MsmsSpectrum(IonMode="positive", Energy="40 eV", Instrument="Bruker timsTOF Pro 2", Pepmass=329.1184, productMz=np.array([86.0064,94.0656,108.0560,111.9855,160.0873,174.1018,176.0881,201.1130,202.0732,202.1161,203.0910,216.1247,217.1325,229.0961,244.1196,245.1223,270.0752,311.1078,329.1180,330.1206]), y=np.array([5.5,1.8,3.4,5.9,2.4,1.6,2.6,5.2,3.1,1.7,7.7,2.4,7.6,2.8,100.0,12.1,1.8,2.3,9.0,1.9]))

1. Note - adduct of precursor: [M+H]+
2. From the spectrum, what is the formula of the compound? C15H16N6OS
3. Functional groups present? amide; imidazole; pyrazole; thiazole
4. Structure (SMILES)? Cn1cc(-c2nc3n(c2NC(=O)c2cscn2)CCCC3)cn1
5. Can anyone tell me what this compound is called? N-[2-(1-methyl-1H-pyrazol-4-yl)-5H,6H,7H,8H-imidazo[1,2-a]pyridin-3-yl]-1,3-thiazole-4-carboxamide
